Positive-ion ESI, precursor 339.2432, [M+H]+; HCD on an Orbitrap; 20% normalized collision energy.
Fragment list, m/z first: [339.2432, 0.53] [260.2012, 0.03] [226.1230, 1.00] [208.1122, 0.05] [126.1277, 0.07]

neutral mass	338.2358
precursor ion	C22H31N2O+
fragments	260.2012 C17H26NO+; 226.1230 C15H16NO+; 208.1122 C15H14N+; 126.1277 C8H16N+
formula	C22H30N2O
name	Pirmenol
smiles	CC1CCCC(C)N1CCCC(O)(c1ccccc1)c1ccccn1
